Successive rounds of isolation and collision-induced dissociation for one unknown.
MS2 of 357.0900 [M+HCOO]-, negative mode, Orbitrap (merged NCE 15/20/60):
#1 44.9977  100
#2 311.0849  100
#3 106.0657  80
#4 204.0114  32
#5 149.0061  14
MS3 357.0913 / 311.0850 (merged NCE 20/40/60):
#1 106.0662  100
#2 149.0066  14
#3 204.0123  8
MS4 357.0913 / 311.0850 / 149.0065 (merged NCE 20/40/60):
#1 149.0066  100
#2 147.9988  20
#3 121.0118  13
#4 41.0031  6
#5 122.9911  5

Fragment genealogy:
C18H17N2O4S-, minus CH2O2 gives C17H15N2O2S-, minus C9H10N2O gives C8H5OS-
Give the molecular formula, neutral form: C17H16N2O2S
Structure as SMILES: Cc1ccccc1NC(=O)NCc1cc(-c2ccoc2)cs1
